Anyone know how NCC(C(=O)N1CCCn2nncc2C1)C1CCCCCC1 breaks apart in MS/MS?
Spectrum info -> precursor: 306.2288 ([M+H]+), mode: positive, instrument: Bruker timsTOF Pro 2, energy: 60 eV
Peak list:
69.0707   0.059 = C5H9+; 70.0670   0.079 = C4H8N+; 77.0397   0.036; 79.0555   0.056 = C6H7+; 80.0514   0.030 = C5H6N+; 81.0711   0.110 = C6H9+; 82.0406   0.077 = C3H4N3+; 82.0663   0.058 = C5H8N+; 83.0862   0.040 = C6H11+; 85.0774   0.037 = C4H9N2+; 91.0554   0.062; 93.0719   0.029 = C7H9+; 94.0652   0.084 = C6H8N+; 95.0866   0.043 = C7H11+; 96.0691   0.034 = C5H8N2+; 97.1019   0.138 = C7H13+; 111.0674   0.856 = C4H7N4+; 111.0923   0.217 = C6H11N2+; 111.1167   0.056 = C8H15+; 139.0985   1.000 = C6H11N4+
Ion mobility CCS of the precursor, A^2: 179.0
